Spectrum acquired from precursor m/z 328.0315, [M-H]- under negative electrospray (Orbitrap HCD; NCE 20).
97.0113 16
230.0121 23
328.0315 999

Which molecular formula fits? C16H12ClN3OS
Propose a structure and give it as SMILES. Cc1ccc(C(=O)Nc2cnc(-c3cccc(Cl)c3)nc2)s1
Best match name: N-[2-(3-chlorophenyl)pyrimidin-5-yl]-5-methylthiophene-2-carboxamide
